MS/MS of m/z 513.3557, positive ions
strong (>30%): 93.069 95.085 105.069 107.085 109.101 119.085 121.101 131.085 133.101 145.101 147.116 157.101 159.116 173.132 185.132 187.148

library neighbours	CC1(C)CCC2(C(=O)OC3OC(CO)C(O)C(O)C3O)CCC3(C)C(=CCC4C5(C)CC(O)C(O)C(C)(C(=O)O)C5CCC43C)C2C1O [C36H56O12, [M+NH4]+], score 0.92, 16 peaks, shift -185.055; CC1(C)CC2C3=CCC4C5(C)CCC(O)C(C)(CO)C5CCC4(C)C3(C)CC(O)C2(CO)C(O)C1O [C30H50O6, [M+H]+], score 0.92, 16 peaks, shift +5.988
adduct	[M+H-H2O]+
formula	C32H50O6
fragments	159.116 C12H15+, 145.101 C11H13+, 133.101 C10H13+, 119.085 C9H11+, 107.085 C8H11+
np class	Terpenoids / Triterpenoids / Fusidane triterpenoids
name	Alisol F 24-acetate
smiles	CC(=O)OC(C1CC(C)C2=C3CC(O)C4C5(C)CCC(=O)C(C)(C)C5CCC4(C)C3(C)CC2O1)C(C)(C)O
reported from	Phellodendron amurense
instrument	Orbitrap ID-X
collision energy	NCE 60
